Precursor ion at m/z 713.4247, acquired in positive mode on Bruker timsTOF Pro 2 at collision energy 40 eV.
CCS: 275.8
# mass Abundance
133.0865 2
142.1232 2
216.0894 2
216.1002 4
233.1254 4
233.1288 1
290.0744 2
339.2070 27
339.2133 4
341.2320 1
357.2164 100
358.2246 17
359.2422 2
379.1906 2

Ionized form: [2M+H]+. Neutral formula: C21H28N2O3. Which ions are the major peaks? 357.2164 C21H29N2O3+, 339.2070 C21H27N2O2+, 216.1002 C13H14NO2+. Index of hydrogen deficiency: 9. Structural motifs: amide; alcohol; benzene ring; piperidine; pyrrolidine. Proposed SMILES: O=C(c1ccccc1)N1CCC(C(=O)N2CCC(O)C23CCCC3)CC1.
